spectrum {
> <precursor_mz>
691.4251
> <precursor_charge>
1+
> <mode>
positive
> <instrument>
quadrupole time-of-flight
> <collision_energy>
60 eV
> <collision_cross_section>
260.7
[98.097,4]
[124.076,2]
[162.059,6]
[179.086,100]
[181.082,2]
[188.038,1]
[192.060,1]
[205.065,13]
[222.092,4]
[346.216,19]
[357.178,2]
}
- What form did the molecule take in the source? [2M+H]+
- Mass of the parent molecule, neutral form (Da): 345.2086
- Predicted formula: C16H31N3O3S
- Report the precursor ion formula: C32H63N6O6S2+
- Major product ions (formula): 162.059 C6H12NO2S+, 98.097 C6H12N+
- What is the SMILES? CC(CC1CCCCC1)NC(=O)N1CCC(CS(N)(=O)=O)CC1
- Record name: N-[(2R)-1-cyclohexylpropan-2-yl]-4-(sulfamoylmethyl)piperidine-1-carboxamide
